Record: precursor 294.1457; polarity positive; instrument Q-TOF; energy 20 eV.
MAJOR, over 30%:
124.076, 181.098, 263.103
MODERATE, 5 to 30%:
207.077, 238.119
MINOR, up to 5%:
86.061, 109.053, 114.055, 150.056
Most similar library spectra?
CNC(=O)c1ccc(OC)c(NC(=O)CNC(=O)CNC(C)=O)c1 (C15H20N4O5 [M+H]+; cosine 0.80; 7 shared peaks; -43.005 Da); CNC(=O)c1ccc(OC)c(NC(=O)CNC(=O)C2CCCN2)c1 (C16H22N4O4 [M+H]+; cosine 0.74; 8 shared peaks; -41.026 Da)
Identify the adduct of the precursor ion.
[M+H]+
Neutral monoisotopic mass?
293.1376
Candidate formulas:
C11H20FN3O5 (-0.9 ppm), C12H24NO5P (-2.7 ppm), C14H19N3O4 (+3.0 ppm), C11H23N3O4S (-8.5 ppm), C14H22ClF2NO (+9.0 ppm); 21 CHNOPSFCl formulas within 10 ppm
What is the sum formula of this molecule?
C14H19N3O4
Annotated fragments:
263.103 C13H15N2O4+, 238.119 C11H16N3O3+, 207.077 C10H11N2O3+, 181.098 C9H13N2O2+, 124.076 C7H10NO+, 114.055 C5H8NO2+
Connectivity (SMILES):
CCC(=O)NCC(=O)Nc1cc(C(=O)NC)ccc1OC
